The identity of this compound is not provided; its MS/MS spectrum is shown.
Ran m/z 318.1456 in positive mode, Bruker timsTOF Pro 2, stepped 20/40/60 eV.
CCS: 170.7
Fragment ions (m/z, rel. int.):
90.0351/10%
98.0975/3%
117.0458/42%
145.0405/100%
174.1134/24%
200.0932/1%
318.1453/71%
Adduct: [M+H]+
Formula: C16H19N3O4
Groups: carboxylic acid; amide; pyridine; piperidine
Smiles: c12ncccc1cc(C(=O)N1CCC(COCC(=O)O)CC1)[nH]2
